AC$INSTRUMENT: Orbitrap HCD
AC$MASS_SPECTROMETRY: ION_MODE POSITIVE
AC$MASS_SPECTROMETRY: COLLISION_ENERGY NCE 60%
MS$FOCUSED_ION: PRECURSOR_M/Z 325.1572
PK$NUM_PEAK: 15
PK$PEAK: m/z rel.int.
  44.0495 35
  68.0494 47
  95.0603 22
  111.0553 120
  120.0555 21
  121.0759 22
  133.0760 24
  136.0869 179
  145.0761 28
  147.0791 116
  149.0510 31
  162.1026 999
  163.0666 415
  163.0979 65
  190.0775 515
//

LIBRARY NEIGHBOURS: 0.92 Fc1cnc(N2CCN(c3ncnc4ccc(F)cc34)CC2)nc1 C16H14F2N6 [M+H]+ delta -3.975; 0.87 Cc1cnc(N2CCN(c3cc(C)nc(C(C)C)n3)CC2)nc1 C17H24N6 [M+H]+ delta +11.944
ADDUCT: [M+H]+
CANDIDATE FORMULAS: C17H17FN6 (+0.2 ppm), C13H22F2N2O5 (+0.8 ppm), C15H26ClFO4 (-1.4 ppm), C24H20O (-4.6 ppm); 21 CHNOPSFCl formulas within 5 ppm
FORMULA: C17H17FN6
RDBE: 12
SMILES: c1cc2c(N3CCN(c4nccc(C)n4)CC3)ncnc2cc1F
